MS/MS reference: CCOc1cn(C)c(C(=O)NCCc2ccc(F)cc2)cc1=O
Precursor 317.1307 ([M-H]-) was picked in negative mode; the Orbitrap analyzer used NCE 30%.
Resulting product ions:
> 44.9978 ... 57
> 78.0348 ... 33
> 96.0453 ... 67
> 106.0296 ... 116
> 122.0244 ... 116
> 123.0322 ... 100
> 124.0401 ... 177
> 152.0714 ... 999
